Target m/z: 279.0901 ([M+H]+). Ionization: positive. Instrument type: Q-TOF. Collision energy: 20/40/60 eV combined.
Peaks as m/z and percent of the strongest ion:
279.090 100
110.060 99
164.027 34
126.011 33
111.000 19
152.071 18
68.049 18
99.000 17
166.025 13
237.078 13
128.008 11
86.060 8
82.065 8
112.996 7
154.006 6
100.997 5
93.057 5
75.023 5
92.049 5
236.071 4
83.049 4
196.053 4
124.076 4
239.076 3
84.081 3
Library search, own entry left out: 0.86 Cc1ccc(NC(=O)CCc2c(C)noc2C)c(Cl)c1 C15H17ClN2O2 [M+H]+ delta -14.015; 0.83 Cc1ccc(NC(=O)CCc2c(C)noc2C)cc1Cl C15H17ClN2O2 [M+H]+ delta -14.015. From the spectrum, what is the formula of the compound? C14H15ClN2O2. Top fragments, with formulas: 164.027 C9H7ClN+, 126.011 C6H5ClN+, 110.060 C6H8NO+. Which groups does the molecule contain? amide, benzene ring, aryl chloride. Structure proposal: Cc1noc(C)c1CCC(=O)Nc1ccc(Cl)cc1.
